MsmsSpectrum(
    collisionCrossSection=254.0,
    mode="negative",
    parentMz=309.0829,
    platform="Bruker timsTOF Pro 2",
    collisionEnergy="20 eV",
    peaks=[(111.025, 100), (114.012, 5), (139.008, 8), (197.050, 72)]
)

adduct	[M-H]-
formula	C13H15FN4O2S
precursor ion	C13H14FN4O2S-
rdbe	8
smiles	Cc1nnc(NC(=O)NCC(C)Oc2ccccc2F)s1
